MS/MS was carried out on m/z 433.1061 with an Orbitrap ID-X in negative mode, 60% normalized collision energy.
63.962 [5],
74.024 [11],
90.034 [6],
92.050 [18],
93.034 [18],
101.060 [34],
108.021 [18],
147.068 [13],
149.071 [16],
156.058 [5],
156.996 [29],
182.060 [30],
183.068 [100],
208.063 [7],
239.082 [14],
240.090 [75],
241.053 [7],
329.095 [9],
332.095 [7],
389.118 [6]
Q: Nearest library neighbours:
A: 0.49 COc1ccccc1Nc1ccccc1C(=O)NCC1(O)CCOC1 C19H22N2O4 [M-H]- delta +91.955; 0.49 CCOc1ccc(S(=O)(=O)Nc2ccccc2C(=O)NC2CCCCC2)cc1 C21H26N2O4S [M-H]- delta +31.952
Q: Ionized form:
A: [M-H]-
Q: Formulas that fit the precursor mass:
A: C23H19ClN4O3 (-2.7 ppm), C20H22N2O7S (-3.2 ppm), C15H21Cl2FN8O2 (-3.4 ppm), C16H32ClO5PS2 (+3.8 ppm), C10H18ClF3N10O4 (-4.5 ppm); 142 CHNOPSFCl formulas within 5 ppm
Q: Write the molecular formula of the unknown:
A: C20H22N2O7S
Q: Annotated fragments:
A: 329.095 C17H17N2O3S-, 241.053 C11H13O4S-, 156.996 C6H5O3S-, 149.071 C8H9N2O-, 101.060 C5H9O2-, 93.034 C6H5O-, 92.050 C6H6N-, 74.024 C2H4NO2-
Q: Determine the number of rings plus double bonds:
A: 11
Q: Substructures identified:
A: carboxylic acid; ester; amide; aniline nitrogen; sulfonamide; benzene ring
Q: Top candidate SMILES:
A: CC(C)(C)C(=O)Oc1ccc(S(=O)(=O)Nc2ccccc2C(=O)NCC(=O)O)cc1
Q: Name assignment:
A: Sivelestat
